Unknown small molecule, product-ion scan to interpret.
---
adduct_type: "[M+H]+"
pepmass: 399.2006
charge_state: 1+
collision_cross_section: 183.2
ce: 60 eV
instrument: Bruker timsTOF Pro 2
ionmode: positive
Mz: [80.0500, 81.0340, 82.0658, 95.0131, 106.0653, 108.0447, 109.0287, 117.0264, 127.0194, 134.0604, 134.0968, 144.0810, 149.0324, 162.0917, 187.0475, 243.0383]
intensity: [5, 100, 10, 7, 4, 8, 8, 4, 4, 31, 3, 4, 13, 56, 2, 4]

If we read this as [M+H]+, the neutral should be 399.2006 - 1.0073 = 398.1933 Da.
Taking C19H25F3N4O2 from the 87 candidates at 10 ppm (+0.9 ppm error, RDBE 8).
With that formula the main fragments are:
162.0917 C10H12NO+, loss of C9H14F3N3O
149.0324 C5H4F3N2+, loss of C14H22N2O2
134.0604 C8H8NO+, loss of C11H18F3N3O
109.0287 C6H5O2+, loss of C13H21F3N4
108.0447 C6H6NO+, loss of C13H20F3N3O
95.0131 C5H3O2+, loss of C14H23F3N4
82.0658 C5H8N+, loss of C14H18F3N3O2
81.0340 C5H5O+, loss of C14H21F3N4O
80.0500 C5H6N+, loss of C14H20F3N3O2
Q: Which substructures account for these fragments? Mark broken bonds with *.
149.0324 *C(*)n1ccc(C(F)(F)F)n1
109.0287 *Cc1ccc(C(*)=O)o1
108.0447 *C(=O)N1CCCC(*)C1
95.0131 *C(=O)c1ccc(*)o1
Result: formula C19H25F3N4O2, SMILES CCN(CC)Cc1ccc(C(=O)N2CCCC(n3ccc(C(F)(F)F)n3)C2)o1
